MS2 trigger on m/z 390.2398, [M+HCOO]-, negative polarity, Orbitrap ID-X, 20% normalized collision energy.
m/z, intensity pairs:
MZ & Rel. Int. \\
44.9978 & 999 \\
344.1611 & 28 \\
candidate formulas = C20H31N3O2 (-0.1 ppm), C13H31N9S (-2.1 ppm), C15H32ClN7 (+2.4 ppm), C15H31F4N3O (+3.7 ppm), C13H28FN9O (+4.4 ppm); 8 CHNOPSFCl formulas within 5 ppm
formula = C20H31N3O2
smiles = CC1(C)CC(NC(=O)NC2CCCOc3ccccc32)CC(C)(C)N1
